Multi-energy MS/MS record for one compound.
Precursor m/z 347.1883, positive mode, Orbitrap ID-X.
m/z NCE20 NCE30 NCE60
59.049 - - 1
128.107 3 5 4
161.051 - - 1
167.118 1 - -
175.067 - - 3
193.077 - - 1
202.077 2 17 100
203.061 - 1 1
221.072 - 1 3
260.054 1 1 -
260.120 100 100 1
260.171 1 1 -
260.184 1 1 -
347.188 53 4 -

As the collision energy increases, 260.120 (C14H15FN3O+) gives way to 202.077 (C11H9FN3+) as the dominant ion.
Question: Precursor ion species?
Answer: [M+H]+
Question: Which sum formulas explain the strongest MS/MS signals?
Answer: 260.120 C14H15FN3O+, 202.077 C11H9FN3+
Question: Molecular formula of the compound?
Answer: C18H23FN4O2
Question: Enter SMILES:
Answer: Cc1nc2cc(F)cc(C(=O)NC(C)CN3CCOCC3)c2nc1C
Question: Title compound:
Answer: 7-fluoro-2,3-dimethyl-N-[1-(morpholin-4-yl)propan-2-yl]quinoxaline-5-carboxamide
